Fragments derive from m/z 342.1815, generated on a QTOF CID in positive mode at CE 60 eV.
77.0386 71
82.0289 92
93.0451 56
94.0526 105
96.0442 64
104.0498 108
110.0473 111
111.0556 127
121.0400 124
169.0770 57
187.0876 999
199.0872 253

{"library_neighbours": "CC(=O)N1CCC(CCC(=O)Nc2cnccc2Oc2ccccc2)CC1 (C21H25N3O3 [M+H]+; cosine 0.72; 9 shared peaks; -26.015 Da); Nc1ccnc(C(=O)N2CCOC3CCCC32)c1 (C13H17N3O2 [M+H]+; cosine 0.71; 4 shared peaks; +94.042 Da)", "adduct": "[M+H]+", "neutral_mass": "341.1739", "candidate_formulas": "C19H23N3O3 (+0.8 ppm), C18H28ClNO3 (-4.5 ppm), C11H24FN5O6 (+9.3 ppm); 42 CHNOPSFCl formulas within 10 ppm", "formula": "C19H23N3O3", "fragments": "199.0872 C12H11N2O+; 187.0876 C11H11N2O+; 111.0556 C5H7N2O+", "rdbe": "10", "groups": "amide, benzene ring, pyridine", "smiles": "CC(C)(C)CC(=O)NCC(=O)Nc1cnccc1Oc1ccccc1"}
